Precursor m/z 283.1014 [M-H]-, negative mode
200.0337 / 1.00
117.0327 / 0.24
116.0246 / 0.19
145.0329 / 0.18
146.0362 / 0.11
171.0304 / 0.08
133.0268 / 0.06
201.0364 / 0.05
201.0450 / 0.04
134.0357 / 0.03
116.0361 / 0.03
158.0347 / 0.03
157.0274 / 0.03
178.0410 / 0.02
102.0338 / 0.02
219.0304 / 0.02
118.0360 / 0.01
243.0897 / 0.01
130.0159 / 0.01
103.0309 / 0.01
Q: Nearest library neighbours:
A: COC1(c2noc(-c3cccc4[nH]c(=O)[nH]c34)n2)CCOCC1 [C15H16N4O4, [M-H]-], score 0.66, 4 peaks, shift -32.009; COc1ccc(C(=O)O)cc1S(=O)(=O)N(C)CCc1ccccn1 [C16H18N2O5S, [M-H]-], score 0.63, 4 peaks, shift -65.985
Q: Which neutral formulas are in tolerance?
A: C12H14F2N4O2 (+0.7 ppm), C12H22F2OS2 (+2.3 ppm), C7H17FN6O3S (+7.0 ppm), C14H17FO5 (+9.4 ppm); 28 CHNOPSFCl formulas within 10 ppm
Q: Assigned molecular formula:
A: C12H14F2N4O2
Q: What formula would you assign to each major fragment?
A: 171.0304 C8H3N4O-, 146.0362 C7H4N3O-, 116.0246 C6H2N3-
Q: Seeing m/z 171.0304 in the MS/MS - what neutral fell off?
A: C4H10F2O
Q: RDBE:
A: 7
Q: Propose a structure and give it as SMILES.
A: [nH]1nc2c(C(=O)N(CC(F)F)C(C)C)cccn2c1=O
Q: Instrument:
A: Bruker timsTOF Pro 2
Q: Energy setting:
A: 40 eV
Q: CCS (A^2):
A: 162.4
